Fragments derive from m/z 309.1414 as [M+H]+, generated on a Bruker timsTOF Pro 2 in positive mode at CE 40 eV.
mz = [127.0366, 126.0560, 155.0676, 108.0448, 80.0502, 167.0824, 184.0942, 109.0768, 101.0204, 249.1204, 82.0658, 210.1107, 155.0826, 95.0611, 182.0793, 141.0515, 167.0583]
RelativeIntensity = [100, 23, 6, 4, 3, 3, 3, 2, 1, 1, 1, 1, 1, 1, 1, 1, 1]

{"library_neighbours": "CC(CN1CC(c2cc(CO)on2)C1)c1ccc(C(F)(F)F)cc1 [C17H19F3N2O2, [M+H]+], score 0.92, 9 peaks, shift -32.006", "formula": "C16H18F2N2O2", "smiles": "CC(CN1CC(c2cc(CO)on2)C1)c1cc(F)cc(F)c1"}
